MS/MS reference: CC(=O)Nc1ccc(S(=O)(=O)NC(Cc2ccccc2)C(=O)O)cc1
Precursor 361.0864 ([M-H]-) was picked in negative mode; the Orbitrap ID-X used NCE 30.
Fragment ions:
peaks <- data.frame(mz = c(213.0323, 198.0214, 150.0549, 134.0601),
  intensity = c(25, 100, 2, 20))
